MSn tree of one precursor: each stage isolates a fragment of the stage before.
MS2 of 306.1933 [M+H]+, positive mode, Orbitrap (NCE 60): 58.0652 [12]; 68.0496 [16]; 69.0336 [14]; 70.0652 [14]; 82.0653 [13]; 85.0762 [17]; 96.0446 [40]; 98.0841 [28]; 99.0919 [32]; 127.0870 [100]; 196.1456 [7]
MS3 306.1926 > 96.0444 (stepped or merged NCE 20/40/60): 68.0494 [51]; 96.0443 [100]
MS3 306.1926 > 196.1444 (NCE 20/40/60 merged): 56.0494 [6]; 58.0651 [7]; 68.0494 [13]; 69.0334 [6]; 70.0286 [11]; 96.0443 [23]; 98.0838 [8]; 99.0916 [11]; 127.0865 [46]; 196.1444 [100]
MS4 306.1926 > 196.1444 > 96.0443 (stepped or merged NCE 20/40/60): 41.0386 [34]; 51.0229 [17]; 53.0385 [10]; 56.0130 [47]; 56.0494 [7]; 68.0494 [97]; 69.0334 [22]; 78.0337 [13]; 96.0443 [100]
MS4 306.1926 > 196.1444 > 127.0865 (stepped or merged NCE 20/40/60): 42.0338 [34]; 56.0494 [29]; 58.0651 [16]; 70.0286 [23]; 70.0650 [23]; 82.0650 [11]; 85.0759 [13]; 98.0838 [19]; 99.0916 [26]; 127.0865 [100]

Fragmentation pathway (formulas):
C15H24N5O2+ -(C10H18N4O)-> C5H6NO+
C15H24N5O2+ -(C5H6N2O)-> C10H18N3O+ -(C5H12N2)-> C5H6NO+
C15H24N5O2+ -(C5H6N2O)-> C10H18N3O+ -(C4H7N)-> C6H11N2O+
{"formula": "C15H23N5O2", "smiles": "Cc1ccc(OC2CCN(C(=O)N3CCN(C)CC3)C2)nn1"}
